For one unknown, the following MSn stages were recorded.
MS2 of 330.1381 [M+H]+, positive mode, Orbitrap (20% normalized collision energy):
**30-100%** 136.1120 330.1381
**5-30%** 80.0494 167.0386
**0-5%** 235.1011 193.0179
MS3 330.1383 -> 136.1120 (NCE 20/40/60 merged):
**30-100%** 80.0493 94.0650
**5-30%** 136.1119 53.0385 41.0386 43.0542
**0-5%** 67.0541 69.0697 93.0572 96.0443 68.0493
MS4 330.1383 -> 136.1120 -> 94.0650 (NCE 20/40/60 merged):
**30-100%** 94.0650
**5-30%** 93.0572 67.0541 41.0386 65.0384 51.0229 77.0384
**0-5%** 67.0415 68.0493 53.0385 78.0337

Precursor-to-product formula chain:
C16H20N5OS+ -(C7H6N4OS)-> C9H14N+ -(C3H6)-> C6H8N+
Candidate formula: C16H19N5OS
Report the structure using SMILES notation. CC(C)CC(C(=O)Nc1n[nH]c(-c2cccs2)n1)n1cccc1
